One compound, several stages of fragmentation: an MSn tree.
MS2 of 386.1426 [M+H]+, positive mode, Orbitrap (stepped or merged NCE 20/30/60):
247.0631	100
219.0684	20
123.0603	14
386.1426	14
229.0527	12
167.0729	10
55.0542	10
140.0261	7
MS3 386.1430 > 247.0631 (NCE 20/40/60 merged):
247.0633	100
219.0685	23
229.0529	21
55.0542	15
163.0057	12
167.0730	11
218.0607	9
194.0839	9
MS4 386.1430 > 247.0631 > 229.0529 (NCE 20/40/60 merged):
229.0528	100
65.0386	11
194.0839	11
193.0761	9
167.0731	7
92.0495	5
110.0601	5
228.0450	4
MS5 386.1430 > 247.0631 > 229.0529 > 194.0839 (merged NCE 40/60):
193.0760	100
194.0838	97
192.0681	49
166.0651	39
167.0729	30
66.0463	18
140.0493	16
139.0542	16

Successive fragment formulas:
C21H22ClFN3O+ -(C8H10FN)-> C13H12ClN2O+ -(H2O)-> C13H10ClN2+ -(Cl)-> C13H10N2+
{"formula": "C21H21ClFN3O", "smiles": "N#Cc1cc(Cl)ccc1N1CCC(C(=O)NCCc2ccccc2F)CC1"}
